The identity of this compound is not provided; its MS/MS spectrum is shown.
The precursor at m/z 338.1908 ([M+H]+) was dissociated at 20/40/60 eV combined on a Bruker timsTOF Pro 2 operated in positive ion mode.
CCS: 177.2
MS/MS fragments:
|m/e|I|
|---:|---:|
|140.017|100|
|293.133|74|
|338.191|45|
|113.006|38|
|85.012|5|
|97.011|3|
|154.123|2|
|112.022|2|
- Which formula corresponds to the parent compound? C17H27N3O2S
- Assigned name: 5-({8-[(dimethylamino)methyl]-6-oxa-9-azaspiro[4.5]decan-9-yl}methyl)thiophene-3-carboxamide
- Report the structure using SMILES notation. CN(C)CC1COC2(CCCC2)CN1Cc1cc(C(N)=O)cs1
